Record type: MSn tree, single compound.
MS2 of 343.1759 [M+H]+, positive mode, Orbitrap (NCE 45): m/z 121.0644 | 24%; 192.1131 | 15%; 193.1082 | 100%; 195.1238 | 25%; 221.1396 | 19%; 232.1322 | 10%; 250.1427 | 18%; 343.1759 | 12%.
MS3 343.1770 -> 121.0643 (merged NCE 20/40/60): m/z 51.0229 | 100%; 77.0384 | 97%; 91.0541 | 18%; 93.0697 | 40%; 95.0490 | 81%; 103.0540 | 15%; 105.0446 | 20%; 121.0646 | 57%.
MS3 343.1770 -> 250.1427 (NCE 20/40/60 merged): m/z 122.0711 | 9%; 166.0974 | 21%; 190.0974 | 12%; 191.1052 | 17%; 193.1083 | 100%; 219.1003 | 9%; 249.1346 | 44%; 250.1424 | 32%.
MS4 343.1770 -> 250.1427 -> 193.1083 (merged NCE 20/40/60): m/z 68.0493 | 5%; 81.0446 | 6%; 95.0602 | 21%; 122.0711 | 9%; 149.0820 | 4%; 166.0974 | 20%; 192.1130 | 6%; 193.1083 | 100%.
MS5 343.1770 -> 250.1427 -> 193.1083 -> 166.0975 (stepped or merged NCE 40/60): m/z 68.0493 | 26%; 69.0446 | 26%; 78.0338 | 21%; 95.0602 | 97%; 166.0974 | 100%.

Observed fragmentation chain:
C18H23N4O3+ -(C10H14N4O2)-> C8H9O+
{"formula": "C18H22N4O3", "smiles": "CC(Oc1ccccc1)C(=O)NCc1nccc(N2CCOCC2)n1"}
